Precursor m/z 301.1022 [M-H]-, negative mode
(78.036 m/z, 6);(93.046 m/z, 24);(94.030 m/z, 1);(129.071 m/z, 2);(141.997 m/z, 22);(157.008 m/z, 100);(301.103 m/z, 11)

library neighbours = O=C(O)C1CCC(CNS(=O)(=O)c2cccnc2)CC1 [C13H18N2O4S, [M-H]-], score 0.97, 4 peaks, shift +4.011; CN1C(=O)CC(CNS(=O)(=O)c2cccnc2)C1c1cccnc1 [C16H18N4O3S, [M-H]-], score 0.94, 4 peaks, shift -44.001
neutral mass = 302.1089
candidate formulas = C11H21F3N2S2 (-1.2 ppm), C16H18N2O2S (+1.9 ppm), C11H13F3N6O (-2.7 ppm), C21H15FO (-4.0 ppm), C18H16F2O2 (-7.8 ppm); 48 CHNOPSFCl formulas within 10 ppm
formula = C16H18N2O2S
precursor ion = C16H17N2O2S-
smiles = O=S(=O)(NCC1(C)Cc2ccccc2C1)c1cccnc1
instrument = Bruker timsTOF Pro 2
collision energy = 40 eV
ccs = 173.8
